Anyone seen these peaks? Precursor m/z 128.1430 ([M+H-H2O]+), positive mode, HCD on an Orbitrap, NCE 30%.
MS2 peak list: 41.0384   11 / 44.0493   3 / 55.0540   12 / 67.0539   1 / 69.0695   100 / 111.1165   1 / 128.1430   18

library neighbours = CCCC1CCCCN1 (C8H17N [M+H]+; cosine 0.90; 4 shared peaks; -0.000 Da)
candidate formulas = C8H19NO (-2.6 ppm)
formula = C8H19NO
class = Alcohols and polyols
smiles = CC(N)CCCC(C)(C)O
name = heptaminol
